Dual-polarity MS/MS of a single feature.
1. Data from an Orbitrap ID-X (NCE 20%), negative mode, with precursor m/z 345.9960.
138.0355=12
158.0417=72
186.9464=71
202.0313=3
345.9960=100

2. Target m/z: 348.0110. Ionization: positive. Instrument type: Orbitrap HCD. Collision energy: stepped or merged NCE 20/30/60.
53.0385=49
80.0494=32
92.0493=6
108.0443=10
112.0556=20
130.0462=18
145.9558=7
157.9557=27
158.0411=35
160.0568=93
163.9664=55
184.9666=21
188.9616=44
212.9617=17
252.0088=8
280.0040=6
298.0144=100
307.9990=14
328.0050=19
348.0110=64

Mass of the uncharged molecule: 347.0033 from 345.9960 as [M-H]-; 347.0037 from 348.0110 as [M+H]+.
Question: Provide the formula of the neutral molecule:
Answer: C13H9Cl2F2N3O2
Question: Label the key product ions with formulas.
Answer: from the [M-H]- precursor, 186.9464 C6HCl2N2O-, 138.0355 C7H5FNO-
Question: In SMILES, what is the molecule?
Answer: n1cc(Cl)cc(Cl)c1NC(=O)c1oc(C2CC2)nc1C(F)F
